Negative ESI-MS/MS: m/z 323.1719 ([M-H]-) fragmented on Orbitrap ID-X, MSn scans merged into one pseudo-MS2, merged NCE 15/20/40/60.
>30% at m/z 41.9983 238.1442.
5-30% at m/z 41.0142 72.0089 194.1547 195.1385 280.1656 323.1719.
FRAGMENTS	280.1656 C14H22N3O3-, 195.1385 C12H19O2-, 41.9983 CNO-
FORMULA	C15H24N4O4
GROUPS	amide
SMILES	NC(=O)c1noc(C(CCCC2CCCCC2)CC(=O)NO)n1
